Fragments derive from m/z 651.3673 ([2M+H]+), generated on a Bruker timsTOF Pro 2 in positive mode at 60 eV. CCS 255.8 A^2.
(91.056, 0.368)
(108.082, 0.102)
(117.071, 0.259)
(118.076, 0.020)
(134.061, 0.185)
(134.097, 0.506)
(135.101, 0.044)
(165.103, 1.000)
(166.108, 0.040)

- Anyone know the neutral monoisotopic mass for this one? 325.1790
- Based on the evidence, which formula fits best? C19H23N3O2
- Peak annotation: 165.103 C9H13N2O+, 134.097 C9H12N+, 134.061 C8H8NO+, 117.071 C9H9+, 91.056 C7H7+
- Count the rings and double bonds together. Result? 10
- Structure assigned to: 4-[(2S)-2-amino-4-phenylbutanamido]-N,3-dimethylbenzamide
- Which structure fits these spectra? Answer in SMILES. CNC(=O)c1ccc(NC(=O)C(N)CCc2ccccc2)c(C)c1
